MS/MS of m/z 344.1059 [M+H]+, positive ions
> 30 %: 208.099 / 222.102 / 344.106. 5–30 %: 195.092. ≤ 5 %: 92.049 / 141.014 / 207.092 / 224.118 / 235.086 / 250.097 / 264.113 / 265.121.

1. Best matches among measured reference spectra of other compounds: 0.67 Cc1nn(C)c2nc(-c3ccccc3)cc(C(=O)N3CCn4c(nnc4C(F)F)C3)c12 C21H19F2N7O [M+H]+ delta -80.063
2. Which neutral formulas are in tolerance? C17H17N3O3S (-1.3 ppm), C11H20Cl2FN5O2 (+2.4 ppm), C10H23ClN5O2PS (-3.6 ppm); 39 CHNOPSFCl formulas within 5 ppm
3. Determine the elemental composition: C17H17N3O3S
4. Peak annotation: 235.086 C15H11N2O+, 224.118 C14H14N3+, 222.102 C14H12N3+, 195.092 C13H11N2+
5. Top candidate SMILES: c1nc2ccccc2n1-c1ccc(CNC(=O)CS(C)(=O)=O)cc1
6. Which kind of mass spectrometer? Orbitrap ID-X
7. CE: merged NCE 20/45/60
